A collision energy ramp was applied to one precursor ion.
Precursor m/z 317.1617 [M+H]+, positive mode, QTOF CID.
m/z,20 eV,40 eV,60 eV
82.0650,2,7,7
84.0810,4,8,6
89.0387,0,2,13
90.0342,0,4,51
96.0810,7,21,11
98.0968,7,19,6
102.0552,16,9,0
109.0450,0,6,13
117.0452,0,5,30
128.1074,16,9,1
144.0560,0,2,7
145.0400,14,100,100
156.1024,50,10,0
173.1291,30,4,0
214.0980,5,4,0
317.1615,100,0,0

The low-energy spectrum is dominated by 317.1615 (C16H21N4O3+), the high-energy spectrum by 145.0400 (C8H5N2O+).
FRAGMENTS: 173.1291 C8H17N2O2+; 156.1024 C8H14NO2+; 145.0400 C8H5N2O+; 128.1074 C7H14NO+; 117.0452 C7H5N2+; 102.0552 C4H8NO2+; 98.0968 C6H12N+; 96.0810 C6H10N+
FORMULA: C16H20N4O3
SMILES: c1cccc2[nH]nc(C(=O)NC3CCN(C(=O)COC)CC3)c12
